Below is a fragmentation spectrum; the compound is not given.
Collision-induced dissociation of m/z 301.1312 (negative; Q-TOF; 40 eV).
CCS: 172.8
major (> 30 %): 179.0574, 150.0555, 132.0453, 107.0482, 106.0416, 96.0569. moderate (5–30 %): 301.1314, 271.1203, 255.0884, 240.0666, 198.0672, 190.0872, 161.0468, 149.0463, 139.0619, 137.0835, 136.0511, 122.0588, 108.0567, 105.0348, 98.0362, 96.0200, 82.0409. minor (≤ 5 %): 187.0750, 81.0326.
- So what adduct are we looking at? [M-H]-
- Neutral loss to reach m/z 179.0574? C8H10O
- Based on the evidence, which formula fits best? C15H18N4O3
- Determine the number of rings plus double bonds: 9
- Functional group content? amide, methoxy, benzene ring
- Structure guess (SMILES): COc1cc(C)ccc1C(=O)NC1CCOC1c1ncn[nH]1
- Name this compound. 2-methoxy-4-methyl-N-[(2R,3S)-2-(1H-1,2,4-triazol-5-yl)oxolan-3-yl]benzamide
